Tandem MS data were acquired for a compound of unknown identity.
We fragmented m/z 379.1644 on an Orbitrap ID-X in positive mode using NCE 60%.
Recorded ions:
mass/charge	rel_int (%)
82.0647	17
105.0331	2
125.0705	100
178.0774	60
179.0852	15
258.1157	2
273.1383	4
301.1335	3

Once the [M+H]+ adduct is accounted for, M = 379.1644 - 1.0073 = 378.1571 Da.
Within 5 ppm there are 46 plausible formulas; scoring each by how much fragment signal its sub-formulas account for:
C16H23N6O3P +0.5 ppm, 100%
C12H20F2N8O4 -1.1 ppm, 100%
C15H19FN8O3 +1.9 ppm, 100%
C22H22N2O4 -2.2 ppm, 100%
Tie-break: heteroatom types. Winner C22H22N2O4 (-2.2 ppm, RDBE 13); runner-up C16H23N6O3P needs more element kinds.
Consistent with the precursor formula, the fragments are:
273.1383 C19H17N2+, loss of C3H6O4
179.0852 C14H11+, loss of C8H12N2O4
178.0774 C14H10+, loss of C8H13N2O4
125.0705 C6H9N2O+, loss of C16H14O3
Best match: Ambrisentan (C22H22N2O4), SMILES n1c(C)cc(C)nc1OC(C(=O)O)C(OC)(c1ccccc1)c1ccccc1
